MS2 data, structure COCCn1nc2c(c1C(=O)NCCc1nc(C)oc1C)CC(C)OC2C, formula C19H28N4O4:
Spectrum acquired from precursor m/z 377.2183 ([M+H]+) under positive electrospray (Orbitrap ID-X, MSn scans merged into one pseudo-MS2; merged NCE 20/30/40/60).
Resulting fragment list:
43.0178	356	C2H3O+
83.0490	250	C5H7O+
124.0756	380	C7H10NO+
133.0760	175	C8H9N2+
167.0815	176	C8H11N2O2+
211.1441	268	C11H19N2O2+
237.1234	999	C12H17N2O3+
377.2182	292	C19H29N4O4+
